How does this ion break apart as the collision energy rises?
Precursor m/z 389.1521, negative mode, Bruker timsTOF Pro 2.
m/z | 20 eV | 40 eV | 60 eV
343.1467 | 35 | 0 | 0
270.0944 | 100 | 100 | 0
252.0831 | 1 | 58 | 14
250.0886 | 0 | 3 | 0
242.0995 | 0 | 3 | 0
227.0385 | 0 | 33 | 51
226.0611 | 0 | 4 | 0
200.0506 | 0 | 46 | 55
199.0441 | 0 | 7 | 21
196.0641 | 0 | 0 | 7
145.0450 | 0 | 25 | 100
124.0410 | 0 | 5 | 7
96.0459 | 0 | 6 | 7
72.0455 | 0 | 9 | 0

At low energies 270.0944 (C16H13FNO2-) dominates the spectrum; 145.0450 (C10H6F-) does so at high energies.
1. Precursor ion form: [M+HCOO]-
2. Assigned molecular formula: C19H21FN2O3
3. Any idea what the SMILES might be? CNC(=O)CC1(O)CCCN(C(=O)c2ccc(F)c3ccccc23)C1
